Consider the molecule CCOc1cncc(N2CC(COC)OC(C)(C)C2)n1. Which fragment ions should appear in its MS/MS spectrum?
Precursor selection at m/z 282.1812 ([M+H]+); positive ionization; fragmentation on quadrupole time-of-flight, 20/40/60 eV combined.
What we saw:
# weak (<5%)
96.0562 [C4H6N3+]; 166.0986 [C8H12N3O+]; 178.0983 [C9H12N3O+]; 222.1247 [C11H16N3O2+]
# medium (5-30%)
124.0510 [C5H6N3O+]; 150.0671 [C7H8N3O+]; 254.1506 [C12H20N3O3+]
# strong (>30%)
282.1822 [C14H24N3O3+]
CCS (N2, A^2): 171.1
